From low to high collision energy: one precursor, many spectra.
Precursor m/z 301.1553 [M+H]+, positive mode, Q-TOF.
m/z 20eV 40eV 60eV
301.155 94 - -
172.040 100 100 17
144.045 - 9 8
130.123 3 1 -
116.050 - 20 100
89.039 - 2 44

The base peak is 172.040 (C10H6NO2+) when the collision energy is low and 116.050 (C8H6N+) when it is high.
{"formula": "C17H20N2O3", "smiles": "COCC1(C)CCN(C(=O)c2cccc3ccc(O)nc23)C1"}
